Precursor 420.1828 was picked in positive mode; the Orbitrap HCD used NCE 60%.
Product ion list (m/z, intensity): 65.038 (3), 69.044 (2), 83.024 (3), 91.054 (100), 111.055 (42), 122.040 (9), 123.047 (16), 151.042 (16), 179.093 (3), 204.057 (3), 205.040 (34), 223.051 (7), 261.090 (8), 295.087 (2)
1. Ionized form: [M+H]+
2. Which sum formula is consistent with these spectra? C23H22FN5O2
3. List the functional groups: amide, benzene ring, imidazole, pyrazole, aryl fluoride
4. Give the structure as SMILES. O=C(NCCCn1ccnc1)c1nn(-c2ccc(F)cc2)cc1OCc1ccccc1
